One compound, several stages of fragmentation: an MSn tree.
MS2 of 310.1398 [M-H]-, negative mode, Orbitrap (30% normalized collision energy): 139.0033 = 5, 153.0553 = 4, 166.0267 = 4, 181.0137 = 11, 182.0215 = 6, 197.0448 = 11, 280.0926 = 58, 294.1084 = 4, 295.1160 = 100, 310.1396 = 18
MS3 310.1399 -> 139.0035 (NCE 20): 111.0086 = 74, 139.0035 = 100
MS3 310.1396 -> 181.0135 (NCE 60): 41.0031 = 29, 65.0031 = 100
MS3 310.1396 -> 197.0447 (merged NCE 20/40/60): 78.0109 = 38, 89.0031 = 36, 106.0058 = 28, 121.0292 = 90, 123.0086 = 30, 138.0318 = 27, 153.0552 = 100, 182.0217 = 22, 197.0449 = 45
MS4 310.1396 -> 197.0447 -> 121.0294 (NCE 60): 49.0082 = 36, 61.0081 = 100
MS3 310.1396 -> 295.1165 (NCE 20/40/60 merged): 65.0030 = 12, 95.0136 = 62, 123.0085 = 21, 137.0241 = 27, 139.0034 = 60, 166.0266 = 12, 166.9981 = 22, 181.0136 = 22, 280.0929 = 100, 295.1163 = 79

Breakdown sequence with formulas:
C14H20N3O5- -(C6H15N3)-> C8H5O5-
C14H20N3O5- -(C5H11N3)-> C9H9O5- -(C2H4O3)-> C7H5O2-
C14H20N3O5- -(CH3)-> C13H17N3O5-
Q: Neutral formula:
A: C14H21N3O5
Q: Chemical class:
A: Benzene and substituted derivatives / Benzoic acids and derivatives
Q: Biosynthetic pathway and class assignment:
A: Shikimates and Phenylpropanoids > Phenolic acids (C6-C1)
Q: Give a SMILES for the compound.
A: COc1cc(C(=O)OCCCCN=C(N)N)cc(OC)c1O
Q: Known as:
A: Leonurine
